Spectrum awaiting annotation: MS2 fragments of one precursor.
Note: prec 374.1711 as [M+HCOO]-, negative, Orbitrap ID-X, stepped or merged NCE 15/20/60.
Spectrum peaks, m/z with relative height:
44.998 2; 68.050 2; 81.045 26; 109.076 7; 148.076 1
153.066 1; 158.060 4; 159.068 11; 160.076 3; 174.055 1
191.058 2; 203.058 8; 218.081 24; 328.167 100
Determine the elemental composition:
C18H23N3O3
Structure, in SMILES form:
CCn1cc(C2C(C(=O)OC)=C(C)NC3=C2C(=O)CCC3)c(C)n1
